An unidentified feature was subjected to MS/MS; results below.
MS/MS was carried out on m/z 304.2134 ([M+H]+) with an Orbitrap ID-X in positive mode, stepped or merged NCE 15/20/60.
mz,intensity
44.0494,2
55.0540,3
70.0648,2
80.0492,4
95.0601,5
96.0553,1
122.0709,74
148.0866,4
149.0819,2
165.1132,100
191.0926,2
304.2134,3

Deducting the [M+H]+ adduct from the precursor gives 304.2134 - 1.0073 = 303.2061 Da.
There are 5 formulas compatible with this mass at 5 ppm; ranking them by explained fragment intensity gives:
C16H25N5O +0.7 ppm, 100%
C13H26FN5O2 -3.1 ppm, 8%
C14H30N3O2P -4.8 ppm, 8%
C16H33NS2 +2.2 ppm, 4%
Assigned: C16H25N5O; ppm error +0.7; rings + double bonds 7.
Candidate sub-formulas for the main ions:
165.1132 C8H13N4+, loss of C8H13NO
148.0866 C8H10N3+, loss of C8H16N2O
122.0709 C6H8N3+, loss of C10H18N2O
95.0601 C5H7N2+, loss of C11H19N3O
80.0492 C5H6N+, loss of C11H20N4O
Fragment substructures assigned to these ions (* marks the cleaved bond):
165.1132 *N1CCN(c2ncccn2)CC1
148.0866 *CCN(CC*)c1ncccn1
Best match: CC1(C)CCC(NC(=O)N2CCN(c3ncccn3)CC2)C1 [C16H25N5O]
Alternative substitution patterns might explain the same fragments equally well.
